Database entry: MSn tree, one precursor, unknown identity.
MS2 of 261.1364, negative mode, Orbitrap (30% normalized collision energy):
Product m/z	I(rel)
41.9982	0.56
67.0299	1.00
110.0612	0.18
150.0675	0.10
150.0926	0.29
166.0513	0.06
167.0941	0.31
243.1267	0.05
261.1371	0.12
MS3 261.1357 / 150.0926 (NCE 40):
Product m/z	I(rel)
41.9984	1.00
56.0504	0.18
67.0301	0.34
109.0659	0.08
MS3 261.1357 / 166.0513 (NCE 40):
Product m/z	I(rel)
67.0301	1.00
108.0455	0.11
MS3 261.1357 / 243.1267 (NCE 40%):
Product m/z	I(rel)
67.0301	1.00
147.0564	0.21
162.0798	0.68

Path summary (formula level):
C13H17N4O2-, minus C4H5N3O gives C9H12NO-
C13H17N4O2-, minus H2O gives C13H15N4O-
So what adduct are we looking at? [M-H]-
Neutral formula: C13H18N4O2
Best-matching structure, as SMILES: CC(Cn1cccn1)(NC(=O)C1CC=CC1)C(N)=O
Name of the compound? 2-[(cyclopent-3-en-1-yl)formamido]-2-methyl-3-(1H-pyrazol-1-yl)propanamide
